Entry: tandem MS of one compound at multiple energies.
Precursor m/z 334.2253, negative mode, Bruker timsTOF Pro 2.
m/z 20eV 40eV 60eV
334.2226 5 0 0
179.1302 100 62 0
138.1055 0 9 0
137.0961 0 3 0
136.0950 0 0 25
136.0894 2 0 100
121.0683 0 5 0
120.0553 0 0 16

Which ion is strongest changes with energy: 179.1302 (C9H15N4-) at the low end, 136.0894 (C7H10N3-) at the high end.
{"adduct": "[M-H]-", "fragments": "179.1302 C9H15N4-; 136.0894 C7H10N3-; 120.0553 C6H6N3-", "formula": "C17H29N5O2", "smiles": "C1(CNC(=O)N2CCn3c(C(C)C)nnc3C2C)CC(C)(C)CO1"}
